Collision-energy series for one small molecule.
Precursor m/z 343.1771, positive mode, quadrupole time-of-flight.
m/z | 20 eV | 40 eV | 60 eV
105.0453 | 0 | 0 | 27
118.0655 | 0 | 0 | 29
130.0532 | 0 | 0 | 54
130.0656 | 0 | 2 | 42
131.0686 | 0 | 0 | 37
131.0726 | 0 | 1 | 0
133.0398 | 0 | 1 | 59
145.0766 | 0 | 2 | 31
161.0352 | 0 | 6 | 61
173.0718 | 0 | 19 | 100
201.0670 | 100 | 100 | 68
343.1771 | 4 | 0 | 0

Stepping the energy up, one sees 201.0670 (C11H9N2O2+) lose its lead to 173.0718 (C10H9N2O+).
1. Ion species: [M+H]+
2. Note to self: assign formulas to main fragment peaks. 201.0670 C11H9N2O2+; 173.0718 C10H9N2O+; 161.0352 C8H5N2O2+; 145.0766 C9H9N2+; 133.0398 C7H5N2O+; 130.0532 C8H6N2+; 105.0453 C6H5N2+
3. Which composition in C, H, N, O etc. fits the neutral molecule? C18H22N4O3
4. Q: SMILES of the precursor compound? CCN1CCCN(C(=O)c2ccc3c(c2)[nH]c(=O)n3C2CC2)CC1=O
5. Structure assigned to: 1-cyclopropyl-5-(4-ethyl-3-oxo-1,4-diazepane-1-carbonyl)-2,3-dihydro-1H-1,3-benzodiazol-2-one
